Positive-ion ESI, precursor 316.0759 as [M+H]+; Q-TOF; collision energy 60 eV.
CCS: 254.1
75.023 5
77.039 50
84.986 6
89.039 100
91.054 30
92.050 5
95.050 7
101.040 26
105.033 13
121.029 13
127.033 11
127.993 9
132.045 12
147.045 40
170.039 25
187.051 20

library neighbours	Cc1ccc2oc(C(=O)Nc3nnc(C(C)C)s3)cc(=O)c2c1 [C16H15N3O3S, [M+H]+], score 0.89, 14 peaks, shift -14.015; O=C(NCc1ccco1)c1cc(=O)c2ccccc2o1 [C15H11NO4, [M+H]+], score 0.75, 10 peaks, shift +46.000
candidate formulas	C8H19ClN5O2PS (+0.2 ppm), C9H19Cl2N5OS (-0.4 ppm), C15H13N3O3S (+2.7 ppm); 62 CHNOPSFCl formulas within 10 ppm
formula	C15H13N3O3S
precursor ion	C15H14N3O3S+
fragments	147.045 C9H7O2+; 101.040 C8H5+; 77.039 C6H5+
diagnostic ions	77.039 = phenyl
groups	amide; benzene ring
name	4-oxo-N-[5-(propan-2-yl)-1,3,4-thiadiazol-2-yl]-4H-chromene-2-carboxamide
smiles	CC(C)c1nnc(NC(=O)c2cc(=O)c3ccccc3o2)s1
